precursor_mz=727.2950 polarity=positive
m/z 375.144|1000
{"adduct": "[2M+Na]+", "formula": "C19H20N4O3", "instrument": "Bruker timsTOF Pro 2", "collision_energy": "60 eV", "ccs": "272.9"}
